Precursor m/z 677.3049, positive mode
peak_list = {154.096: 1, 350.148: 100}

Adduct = [2M+Na]+
Neutral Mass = 327.1583
Formula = C18H21N3O3
Fragments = 350.148 C18H21N3NaO3+
Rdbe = 10
Smiles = COc1cccc(C2CC(O)CN2C(=O)c2cc(C)nc(C)n2)c1
Name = 1-(2,6-dimethylpyrimidine-4-carbonyl)-5-(3-methoxyphenyl)pyrrolidin-3-ol
Instrument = Bruker timsTOF Pro 2
Collision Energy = 40 eV
Ccs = 255.6
